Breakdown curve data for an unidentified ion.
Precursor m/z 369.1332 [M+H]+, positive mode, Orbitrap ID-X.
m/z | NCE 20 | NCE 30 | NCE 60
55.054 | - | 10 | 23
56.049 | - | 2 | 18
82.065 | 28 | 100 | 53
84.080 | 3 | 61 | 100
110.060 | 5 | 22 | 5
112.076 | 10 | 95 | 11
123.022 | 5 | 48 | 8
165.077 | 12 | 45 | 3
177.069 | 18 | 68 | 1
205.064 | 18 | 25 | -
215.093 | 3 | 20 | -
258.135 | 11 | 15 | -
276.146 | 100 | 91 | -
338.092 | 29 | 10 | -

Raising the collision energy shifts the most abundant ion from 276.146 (C13H18N5O2+) to 84.080 (C5H10N+).
1. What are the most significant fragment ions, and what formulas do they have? 338.092 C13H16N5O4S+; 276.146 C13H18N5O2+; 258.135 C13H16N5O+; 215.093 C11H11N4O+; 177.069 C6H13N2O2S+; 165.077 C7H9N4O+; 123.022 C2H7N2O2S+; 84.080 C5H10N+
2. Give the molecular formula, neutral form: C14H20N6O4S
3. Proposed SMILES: CCOc1cnc(-c2noc(C3CCN(S(=O)(=O)NC)CC3)n2)cn1
